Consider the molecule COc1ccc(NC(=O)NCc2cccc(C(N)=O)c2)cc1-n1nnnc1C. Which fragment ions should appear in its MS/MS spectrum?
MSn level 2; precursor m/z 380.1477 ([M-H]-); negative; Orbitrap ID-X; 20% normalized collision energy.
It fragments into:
<mz_array>175.0506 189.0649 204.0883 380.1477</mz_array>
<intensity_array>100 21 19 5</intensity_array>
